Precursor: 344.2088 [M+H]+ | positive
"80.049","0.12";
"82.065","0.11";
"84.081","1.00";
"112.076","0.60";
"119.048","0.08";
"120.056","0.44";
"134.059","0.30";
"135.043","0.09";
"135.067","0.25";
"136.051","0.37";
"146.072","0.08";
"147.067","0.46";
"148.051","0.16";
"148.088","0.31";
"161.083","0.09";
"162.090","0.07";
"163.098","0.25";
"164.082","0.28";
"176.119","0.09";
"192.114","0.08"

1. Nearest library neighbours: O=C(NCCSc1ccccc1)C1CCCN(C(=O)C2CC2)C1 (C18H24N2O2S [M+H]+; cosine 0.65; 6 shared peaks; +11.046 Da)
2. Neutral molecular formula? C18H25N5O2
3. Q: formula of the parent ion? C18H26N5O2+
4. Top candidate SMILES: CCN(CC)c1ccc(-c2noc(C3CCCN(C(C)=O)C3)n2)cn1
5. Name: 1-(3-{3-[6-(diethylamino)pyridin-3-yl]-1,2,4-oxadiazol-5-yl}piperidin-1-yl)ethan-1-one
6. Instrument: Bruker timsTOF Pro 2
7. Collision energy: 60 eV
8. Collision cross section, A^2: 189.9
